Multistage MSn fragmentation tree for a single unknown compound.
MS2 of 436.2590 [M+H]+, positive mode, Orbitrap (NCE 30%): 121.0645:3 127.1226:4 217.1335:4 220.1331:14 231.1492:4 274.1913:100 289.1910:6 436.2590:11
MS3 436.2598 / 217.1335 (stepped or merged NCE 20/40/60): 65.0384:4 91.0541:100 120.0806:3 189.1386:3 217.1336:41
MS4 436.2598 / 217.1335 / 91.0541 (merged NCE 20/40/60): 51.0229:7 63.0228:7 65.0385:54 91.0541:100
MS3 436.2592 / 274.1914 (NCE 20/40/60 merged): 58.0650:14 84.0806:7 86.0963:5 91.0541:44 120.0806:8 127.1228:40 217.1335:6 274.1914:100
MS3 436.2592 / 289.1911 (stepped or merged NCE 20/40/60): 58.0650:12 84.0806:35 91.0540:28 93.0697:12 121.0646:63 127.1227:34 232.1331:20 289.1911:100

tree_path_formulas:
C26H34N3O3+, minus C13H17NO2 gives C13H17N2O+, minus C6H10N2O gives C7H7+
C26H34N3O3+, minus C10H10O2 gives C16H24N3O+
C26H34N3O3+, minus C9H9NO gives C17H25N2O2+
Q: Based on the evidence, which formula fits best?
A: C26H33N3O3
Q: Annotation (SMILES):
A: COc1ccccc1CCC(=O)N1CCCN(C2CCN(Cc3ccccc3)C2=O)CC1
Q: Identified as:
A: 1-BENZYL-3-{4-[3-(2-METHOXYPHENYL)PROPANOYL]-1,4-DIAZEPAN-1-YL}PYRROLIDIN-2-ONE
